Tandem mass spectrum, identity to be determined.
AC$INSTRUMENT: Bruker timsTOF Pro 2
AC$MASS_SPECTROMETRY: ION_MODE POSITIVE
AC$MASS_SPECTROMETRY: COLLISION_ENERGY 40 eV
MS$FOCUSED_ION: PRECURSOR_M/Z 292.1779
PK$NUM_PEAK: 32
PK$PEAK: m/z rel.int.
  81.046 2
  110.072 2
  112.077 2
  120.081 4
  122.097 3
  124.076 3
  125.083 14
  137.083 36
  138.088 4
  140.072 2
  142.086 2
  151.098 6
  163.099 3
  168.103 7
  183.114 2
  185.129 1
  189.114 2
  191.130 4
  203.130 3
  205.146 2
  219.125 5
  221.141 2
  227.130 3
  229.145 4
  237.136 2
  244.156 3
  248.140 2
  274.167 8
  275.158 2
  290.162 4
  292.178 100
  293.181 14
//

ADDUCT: [M+H]+
FORMULA: C14H21N5O2
SMILES: C1CC2(CCN1c1cc(NC)ncn1)CC(O)CNC2=O
